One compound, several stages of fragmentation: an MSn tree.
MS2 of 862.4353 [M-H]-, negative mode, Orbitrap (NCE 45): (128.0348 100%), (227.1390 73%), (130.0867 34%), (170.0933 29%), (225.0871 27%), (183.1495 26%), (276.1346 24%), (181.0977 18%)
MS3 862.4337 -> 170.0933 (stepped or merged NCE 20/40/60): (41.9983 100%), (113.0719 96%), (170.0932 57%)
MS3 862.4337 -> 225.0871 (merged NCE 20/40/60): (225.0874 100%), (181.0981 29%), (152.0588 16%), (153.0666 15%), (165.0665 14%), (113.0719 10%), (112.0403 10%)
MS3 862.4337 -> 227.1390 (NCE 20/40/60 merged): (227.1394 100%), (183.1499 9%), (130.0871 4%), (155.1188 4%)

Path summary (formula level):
C44H60N7O11- -(C33H41N5O8)-> C11H19N2O3-
{"formula": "C44H61N7O11", "class": "Carboxylic acids and derivatives / Amino acids, peptides, and analogues", "name": "H-Tyr-Pro-Phe-Val-Glu-Pro-Ile-OH", "smiles": "CCC(C)C(NC(=O)C1CCCN1C(=O)C(CCC(=O)O)NC(=O)C(NC(=O)C(Cc1ccccc1)NC(=O)C1CCCN1C(=O)C(N)Cc1ccc(O)cc1)C(C)C)C(=O)O"}
